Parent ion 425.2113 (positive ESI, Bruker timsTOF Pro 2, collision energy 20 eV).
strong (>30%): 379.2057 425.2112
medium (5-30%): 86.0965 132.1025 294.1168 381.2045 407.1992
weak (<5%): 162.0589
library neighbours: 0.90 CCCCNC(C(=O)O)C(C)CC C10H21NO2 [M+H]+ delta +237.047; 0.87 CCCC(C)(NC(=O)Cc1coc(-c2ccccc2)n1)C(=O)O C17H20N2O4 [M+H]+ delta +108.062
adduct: [M+H]+
formula: C21H32N2O5S
fragments: 407.1992 C21H31N2O4S+, 379.2057 C20H31N2O3S+, 294.1168 C15H20NO3S+, 132.1025 C6H14NO2+, 86.0965 C5H12N+
smiles: CC(C)CC(NC(=O)CCc1ccc(S(=O)(=O)N2CCCCCC2)cc1)C(=O)O
